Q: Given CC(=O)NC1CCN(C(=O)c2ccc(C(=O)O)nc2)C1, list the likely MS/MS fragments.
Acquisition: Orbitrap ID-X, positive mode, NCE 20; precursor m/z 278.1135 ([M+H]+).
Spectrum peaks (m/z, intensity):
70.0650,60 [C4H8N+] 106.0287,16 [C6H4NO+] 111.0916,24 [C6H11N2+] 112.0756,5 [C6H10NO+] 129.1021,47 [C6H13N2O+] 150.0187,2 [C7H4NO3+] 155.0814,23 [C7H11N2O2+] 175.0867,5 [C10H11N2O+] 192.1131,18 [C10H14N3O+] 193.0971,5 [C10H13N2O2+] 234.1239,9 [C12H16N3O2+] 236.1029,13 [C11H14N3O3+] 250.1186,24 [C12H16N3O3+] 278.1136,100 [C13H16N3O4+]
